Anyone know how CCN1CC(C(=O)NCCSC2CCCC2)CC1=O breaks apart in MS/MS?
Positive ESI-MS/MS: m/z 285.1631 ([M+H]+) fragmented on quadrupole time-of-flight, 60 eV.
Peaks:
61.011 10 <C2H5S+>
67.054 3 <C5H7+>
69.070 35 <C5H9+>
72.046 2 <C3H6NO+>
83.061 2 <C4H7N2+>
84.045 61 <C4H6NO+>
84.081 6 <C5H10N+>
95.083 3
98.060 100 <C5H8NO+>
100.040 4 <C4H6NO2+>
112.076 48 <C6H10NO+>
114.035 2
126.049 3 <C7H10S+>
126.053 8 <C6H8NO2+>
